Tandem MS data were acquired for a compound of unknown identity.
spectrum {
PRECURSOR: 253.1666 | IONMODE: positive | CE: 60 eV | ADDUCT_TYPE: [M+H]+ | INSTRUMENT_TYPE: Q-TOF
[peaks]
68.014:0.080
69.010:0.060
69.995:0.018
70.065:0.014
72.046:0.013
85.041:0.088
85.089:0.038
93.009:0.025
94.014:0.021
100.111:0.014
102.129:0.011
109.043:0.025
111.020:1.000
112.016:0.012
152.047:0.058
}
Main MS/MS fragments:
152.047 C6H6N3O2+, 85.089 C5H11N+, 85.041 C3H5N2O+, 68.014 C3H2NO+
Identify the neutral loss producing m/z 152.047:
C6H15N
What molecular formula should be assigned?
C12H20N4O2
DBE:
5
Canonical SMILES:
CCN(CC(C)C)C(=O)Nc1cc(OC)ncn1
Title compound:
3-ethyl-1-(6-methoxypyrimidin-4-yl)-3-(2-methylpropyl)urea
